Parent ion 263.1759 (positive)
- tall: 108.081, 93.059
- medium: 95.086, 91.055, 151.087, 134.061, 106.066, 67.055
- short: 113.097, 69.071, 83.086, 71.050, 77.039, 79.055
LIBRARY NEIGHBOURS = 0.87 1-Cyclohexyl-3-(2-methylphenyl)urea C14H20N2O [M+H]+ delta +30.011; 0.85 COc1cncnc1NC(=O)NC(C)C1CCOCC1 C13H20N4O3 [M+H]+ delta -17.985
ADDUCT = [M+H]+
FORMULA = C15H22N2O2
PRECURSOR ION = C15H23N2O2+
SMILES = Cc1c(NC(C)C2CCOCC2)cccc1C(N)=O
INSTRUMENT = Bruker timsTOF Pro 2
COLLISION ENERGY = 40 eV
CCS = 164.4
